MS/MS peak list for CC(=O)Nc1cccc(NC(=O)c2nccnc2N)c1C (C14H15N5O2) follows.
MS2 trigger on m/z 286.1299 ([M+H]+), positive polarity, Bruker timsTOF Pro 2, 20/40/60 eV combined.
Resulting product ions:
<pre>
77.040 (4%)
79.055 (4%)
94.041 (100%)
106.066 (12%)
122.036 (41%)
123.092 (4%)
147.092 (58%)
209.083 (4%)
226.110 (20%)
244.120 (58%)
268.120 (21%)
286.131 (11%)
</pre>
